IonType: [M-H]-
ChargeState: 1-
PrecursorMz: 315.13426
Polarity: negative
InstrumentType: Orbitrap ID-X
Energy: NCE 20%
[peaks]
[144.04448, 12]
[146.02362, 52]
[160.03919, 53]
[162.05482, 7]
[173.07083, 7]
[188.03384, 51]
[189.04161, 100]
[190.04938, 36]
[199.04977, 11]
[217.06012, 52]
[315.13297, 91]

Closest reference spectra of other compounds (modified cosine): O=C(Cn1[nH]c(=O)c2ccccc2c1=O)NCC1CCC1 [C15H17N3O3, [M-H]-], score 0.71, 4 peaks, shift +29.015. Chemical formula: C17H20N2O4. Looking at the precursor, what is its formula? C17H19N2O4-. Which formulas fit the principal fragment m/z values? 217.06012 C11H9N2O3-; 199.04977 C11H7N2O2-; 190.04938 C10H8NO3-; 189.04161 C10H7NO3-; 188.03384 C10H6NO3-; 173.07083 C10H9N2O-; 160.03919 C9H6NO2-; 146.02362 C8H4NO2-. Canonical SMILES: C1CCCC2(C1)OCC(Cn1[nH]c(=O)c3ccccc3c1=O)O2.
